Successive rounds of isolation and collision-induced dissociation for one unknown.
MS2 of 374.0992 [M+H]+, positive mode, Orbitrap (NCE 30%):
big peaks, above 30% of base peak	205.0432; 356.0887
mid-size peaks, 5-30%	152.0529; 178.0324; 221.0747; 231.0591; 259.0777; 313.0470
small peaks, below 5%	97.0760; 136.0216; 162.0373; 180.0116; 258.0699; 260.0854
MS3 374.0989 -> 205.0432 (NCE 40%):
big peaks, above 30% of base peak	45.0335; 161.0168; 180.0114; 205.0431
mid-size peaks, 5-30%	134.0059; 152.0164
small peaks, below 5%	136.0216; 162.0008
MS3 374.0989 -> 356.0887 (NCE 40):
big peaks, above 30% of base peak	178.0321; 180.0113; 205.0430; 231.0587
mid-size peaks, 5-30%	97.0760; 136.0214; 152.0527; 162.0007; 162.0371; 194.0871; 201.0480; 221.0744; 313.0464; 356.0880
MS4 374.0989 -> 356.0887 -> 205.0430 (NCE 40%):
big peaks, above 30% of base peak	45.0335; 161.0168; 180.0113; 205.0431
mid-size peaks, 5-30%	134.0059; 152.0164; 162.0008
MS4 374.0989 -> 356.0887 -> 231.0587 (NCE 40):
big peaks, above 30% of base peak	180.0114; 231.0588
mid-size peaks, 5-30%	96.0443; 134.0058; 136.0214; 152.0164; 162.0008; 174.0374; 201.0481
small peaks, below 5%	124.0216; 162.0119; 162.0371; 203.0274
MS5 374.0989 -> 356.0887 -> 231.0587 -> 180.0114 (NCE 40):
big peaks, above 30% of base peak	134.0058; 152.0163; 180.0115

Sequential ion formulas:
C18H20N3O2S2+ -(C8H11NOS)-> C10H9N2OS+
C18H20N3O2S2+ -(H2O)-> C18H18N3OS2+ -(C8H9NS)-> C10H9N2OS+
C18H20N3O2S2+ -(H2O)-> C18H18N3OS2+ -(C6H7NS)-> C12H11N2OS+
FORMULA	C18H19N3O2S2
SMILES	O=C(c1nc2ccccc2s1)N1CCN(CC(O)c2cccs2)CC1
